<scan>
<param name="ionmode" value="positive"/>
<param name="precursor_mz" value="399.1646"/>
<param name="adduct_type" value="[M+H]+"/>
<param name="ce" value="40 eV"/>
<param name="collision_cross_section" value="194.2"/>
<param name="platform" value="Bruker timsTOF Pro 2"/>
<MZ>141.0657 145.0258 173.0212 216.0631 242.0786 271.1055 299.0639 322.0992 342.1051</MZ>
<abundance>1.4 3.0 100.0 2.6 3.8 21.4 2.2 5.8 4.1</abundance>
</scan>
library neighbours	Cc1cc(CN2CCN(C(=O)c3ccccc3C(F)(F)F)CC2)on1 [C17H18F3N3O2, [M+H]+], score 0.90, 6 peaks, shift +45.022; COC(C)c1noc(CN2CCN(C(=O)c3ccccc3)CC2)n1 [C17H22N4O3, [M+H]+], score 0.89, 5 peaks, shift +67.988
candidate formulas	C19H26O9 (-0.9 ppm), C18H21F3N4O3 (+1.9 ppm), C16H26F3N2O4P (-2.3 ppm), C15H25F3N4O3S (-6.6 ppm); 125 CHNOPSFCl formulas within 10 ppm
formula	C18H21F3N4O3
precursor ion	C18H22F3N4O3+
fragments	322.0992 C15H14F2N3O3+; 271.1055 C13H14F3N2O+; 242.0786 C12H11F3NO+; 173.0212 C8H4F3O+; 145.0258 C7H4F3+
smiles	C(=O)(c1ccccc1C(F)(F)F)N1CCN(CC(=O)NC(=O)NC2CC2)CC1
